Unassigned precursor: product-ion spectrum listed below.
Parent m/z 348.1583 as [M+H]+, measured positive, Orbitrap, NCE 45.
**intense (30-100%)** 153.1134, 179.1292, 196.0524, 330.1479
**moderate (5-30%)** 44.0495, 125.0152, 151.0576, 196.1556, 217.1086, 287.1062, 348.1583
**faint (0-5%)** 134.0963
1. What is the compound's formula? C17H22ClN5O
2. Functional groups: amide, aniline nitrogen, benzene ring, pyrimidine, aryl chloride
3. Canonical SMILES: Cc1cc(N(C)C)nc(NCCNC(=O)Cc2ccc(Cl)cc2)n1
